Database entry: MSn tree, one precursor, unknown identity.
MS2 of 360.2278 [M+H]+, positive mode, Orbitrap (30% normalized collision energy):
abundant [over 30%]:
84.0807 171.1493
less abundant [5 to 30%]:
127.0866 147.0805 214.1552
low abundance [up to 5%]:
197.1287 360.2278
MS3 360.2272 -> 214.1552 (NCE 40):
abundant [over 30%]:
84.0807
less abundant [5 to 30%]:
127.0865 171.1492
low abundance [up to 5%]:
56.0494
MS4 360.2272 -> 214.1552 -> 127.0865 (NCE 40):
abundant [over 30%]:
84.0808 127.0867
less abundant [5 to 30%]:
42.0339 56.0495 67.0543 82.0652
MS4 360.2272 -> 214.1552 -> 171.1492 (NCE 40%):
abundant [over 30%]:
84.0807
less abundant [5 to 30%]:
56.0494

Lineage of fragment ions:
C20H30N3O3+ -(C10H10O)-> C10H20N3O2+ -(C4H9NO)-> C6H11N2O+
C20H30N3O3+ -(C10H10O)-> C10H20N3O2+ -(CHNO)-> C9H19N2O+
{"formula": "C20H29N3O3", "smiles": "COc1cccc2c1CCC2NC(=O)N1CCCC1CN1CCOCC1"}
